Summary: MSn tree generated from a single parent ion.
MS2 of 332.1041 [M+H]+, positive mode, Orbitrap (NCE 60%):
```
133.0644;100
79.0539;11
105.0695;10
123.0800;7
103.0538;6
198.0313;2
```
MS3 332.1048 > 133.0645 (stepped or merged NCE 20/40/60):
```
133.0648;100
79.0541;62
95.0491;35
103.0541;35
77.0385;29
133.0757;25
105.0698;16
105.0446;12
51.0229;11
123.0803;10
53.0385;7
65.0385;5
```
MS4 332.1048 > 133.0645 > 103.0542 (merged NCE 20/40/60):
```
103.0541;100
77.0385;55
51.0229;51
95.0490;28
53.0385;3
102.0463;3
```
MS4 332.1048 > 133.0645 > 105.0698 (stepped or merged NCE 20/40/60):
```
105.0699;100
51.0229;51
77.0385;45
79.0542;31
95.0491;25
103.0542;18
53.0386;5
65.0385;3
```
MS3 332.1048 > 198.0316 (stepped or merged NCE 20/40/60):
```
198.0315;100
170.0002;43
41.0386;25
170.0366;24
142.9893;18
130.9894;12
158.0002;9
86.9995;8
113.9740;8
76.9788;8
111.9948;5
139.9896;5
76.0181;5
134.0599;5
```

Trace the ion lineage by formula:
C18H19ClNO3+ -(C9H10ClNO2)-> C9H9O+ -(CH2O)-> C8H7+
C18H19ClNO3+ -(C9H10ClNO2)-> C9H9O+ -(CO)-> C8H9+
C18H19ClNO3+ -(C9H10O)-> C9H9ClNO2+
Question: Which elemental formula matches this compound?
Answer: C18H18ClNO3
Question: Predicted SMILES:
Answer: CCc1ccc(C(=O)Nc2cc3c(cc2Cl)OCCCO3)cc1
